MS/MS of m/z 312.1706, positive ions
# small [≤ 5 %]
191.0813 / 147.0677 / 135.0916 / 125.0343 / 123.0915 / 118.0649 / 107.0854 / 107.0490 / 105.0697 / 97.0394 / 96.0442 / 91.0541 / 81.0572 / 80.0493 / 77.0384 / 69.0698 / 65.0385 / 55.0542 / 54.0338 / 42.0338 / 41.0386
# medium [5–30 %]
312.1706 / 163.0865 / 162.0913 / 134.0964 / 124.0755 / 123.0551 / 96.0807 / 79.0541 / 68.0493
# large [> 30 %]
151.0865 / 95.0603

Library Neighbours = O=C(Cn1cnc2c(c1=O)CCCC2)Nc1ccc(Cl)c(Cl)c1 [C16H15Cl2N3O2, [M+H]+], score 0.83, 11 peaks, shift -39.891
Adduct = [M+H]+
Candidate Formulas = C18H21N3O2 (-0.2 ppm), C10H25N5O4S (+1.9 ppm), C13H22ClN7 (+2.6 ppm), C13H21F4N3O (+4.0 ppm); 13 CHNOPSFCl formulas within 5 ppm
Formula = C18H21N3O2
Fragments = 162.0913 C10H12NO+; 151.0865 C8H11N2O+; 134.0964 C9H12N+; 123.0551 C6H7N2O+; 95.0603 C5H7N2+
Diagnostic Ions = 77.0384 = phenyl
Smiles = Cc1cccc(NC(=O)Cn2cnc3c(c2=O)CCCC3)c1C
Instrument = Orbitrap ID-X, MSn scans merged into one pseudo-MS2
Collision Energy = merged NCE 20/40/45/60
